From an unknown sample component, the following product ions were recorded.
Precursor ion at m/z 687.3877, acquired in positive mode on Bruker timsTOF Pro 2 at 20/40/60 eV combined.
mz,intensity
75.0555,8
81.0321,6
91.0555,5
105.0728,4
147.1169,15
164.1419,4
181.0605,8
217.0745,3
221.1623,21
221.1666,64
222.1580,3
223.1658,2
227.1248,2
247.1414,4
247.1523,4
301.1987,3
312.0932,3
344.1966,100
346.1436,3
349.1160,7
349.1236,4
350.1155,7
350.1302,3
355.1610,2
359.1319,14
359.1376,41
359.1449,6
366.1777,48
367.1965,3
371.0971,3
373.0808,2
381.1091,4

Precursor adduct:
[2M+H]+
Which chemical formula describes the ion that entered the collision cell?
C38H51N6O6+
Assigned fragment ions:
344.1966 C19H26N3O3+; 221.1666 C13H21N2O+; 181.0605 C8H9N2O3+; 164.1419 C11H18N+; 147.1169 C11H15+; 81.0321 C5H5O+; 75.0555 C2H7N2O+
Write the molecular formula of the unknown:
C19H25N3O3
Double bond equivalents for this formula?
9
Structure, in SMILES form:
CC(NC(=O)CNC(=O)NCc1ccco1)C(C)(C)c1ccccc1
Can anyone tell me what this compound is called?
2-({[(furan-2-yl)methyl]carbamoyl}amino)-N-(3-methyl-3-phenylbutan-2-yl)acetamide
